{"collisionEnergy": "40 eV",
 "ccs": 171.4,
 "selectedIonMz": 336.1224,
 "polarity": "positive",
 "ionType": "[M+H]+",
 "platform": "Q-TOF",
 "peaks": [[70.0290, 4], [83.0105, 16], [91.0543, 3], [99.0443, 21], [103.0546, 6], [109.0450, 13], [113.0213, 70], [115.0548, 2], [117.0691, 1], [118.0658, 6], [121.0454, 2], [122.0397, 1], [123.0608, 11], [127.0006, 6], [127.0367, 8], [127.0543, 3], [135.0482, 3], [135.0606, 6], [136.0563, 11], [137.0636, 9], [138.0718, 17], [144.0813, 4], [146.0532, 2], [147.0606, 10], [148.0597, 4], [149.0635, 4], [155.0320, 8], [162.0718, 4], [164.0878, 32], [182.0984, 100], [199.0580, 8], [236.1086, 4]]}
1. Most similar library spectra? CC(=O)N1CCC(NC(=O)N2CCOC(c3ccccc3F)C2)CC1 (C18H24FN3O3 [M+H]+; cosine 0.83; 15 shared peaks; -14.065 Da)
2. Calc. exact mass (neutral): 335.1145
3. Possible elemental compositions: C15H17F4NO3 (+2.0 ppm), C13H14FN7O3 (+2.7 ppm), C13H17N7O2S (-3.9 ppm), C9H23Cl2N5O4 (+7.2 ppm); 67 CHNOPSFCl formulas within 10 ppm
4. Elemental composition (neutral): C15H17F4NO3
5. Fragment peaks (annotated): 182.0984 C7H14F2NO2+, 164.0878 C7H12F2NO+, 138.0718 C8H9FN+, 113.0213 C3H4F3O+, 99.0443 C5H7O2+
6. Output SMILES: c1ccc(C2CN(C(=O)CCOCC(F)(F)F)CCO2)c(F)c1
